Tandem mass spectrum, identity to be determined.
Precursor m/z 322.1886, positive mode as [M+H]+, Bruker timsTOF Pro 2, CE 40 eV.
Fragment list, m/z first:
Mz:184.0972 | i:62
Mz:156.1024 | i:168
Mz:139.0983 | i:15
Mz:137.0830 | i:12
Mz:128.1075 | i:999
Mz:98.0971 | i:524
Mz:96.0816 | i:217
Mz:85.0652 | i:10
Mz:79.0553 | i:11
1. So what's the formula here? C15H23N5O3
2. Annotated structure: COC1CCCCN(CC(=O)N2CCn3nc(C)nc3C2)C1=O
